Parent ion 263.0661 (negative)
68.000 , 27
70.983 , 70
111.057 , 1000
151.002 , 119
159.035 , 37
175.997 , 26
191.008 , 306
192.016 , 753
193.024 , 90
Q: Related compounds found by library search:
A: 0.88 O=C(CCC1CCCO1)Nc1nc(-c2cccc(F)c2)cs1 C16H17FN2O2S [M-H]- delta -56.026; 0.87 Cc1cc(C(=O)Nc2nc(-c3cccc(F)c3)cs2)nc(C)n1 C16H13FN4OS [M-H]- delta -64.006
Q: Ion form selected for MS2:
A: [M-H]-
Q: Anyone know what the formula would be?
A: C13H13FN2OS
Q: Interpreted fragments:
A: 193.024 C9H6FN2S-; 192.016 C9H5FN2S-; 191.008 C9H4FN2S-
Q: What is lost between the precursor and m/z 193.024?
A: C4H6O
Q: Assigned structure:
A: c1(F)ccc(-c2csc(NC(=O)C(C)C)n2)cc1
Q: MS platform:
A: Bruker timsTOF Pro 2
Q: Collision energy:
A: 40 eV
Q: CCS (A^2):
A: 161.6
